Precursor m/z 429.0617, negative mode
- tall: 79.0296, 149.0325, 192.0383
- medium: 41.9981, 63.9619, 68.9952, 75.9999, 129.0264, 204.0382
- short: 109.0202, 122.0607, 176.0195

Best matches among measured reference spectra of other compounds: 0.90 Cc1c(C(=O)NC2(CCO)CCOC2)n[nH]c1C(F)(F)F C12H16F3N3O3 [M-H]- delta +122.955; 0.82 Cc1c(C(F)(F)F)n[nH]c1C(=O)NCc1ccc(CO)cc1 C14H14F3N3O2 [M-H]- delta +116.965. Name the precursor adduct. [M+Cl]-. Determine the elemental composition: C14H17F3N4O4S. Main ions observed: 149.0325 C5H4F3N2-, 129.0264 C5H3F2N2-, 79.0296 C4H3N2-, 68.9952 CF3-, 63.9619 O2S-, 41.9981 CNO-. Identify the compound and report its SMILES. FC(F)(F)c1[nH]nc(C(=O)N2CC3(C2)C(C(=O)NC)CCS3(=O)=O)c1C. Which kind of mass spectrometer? Orbitrap ID-X. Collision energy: 60% (normalized).
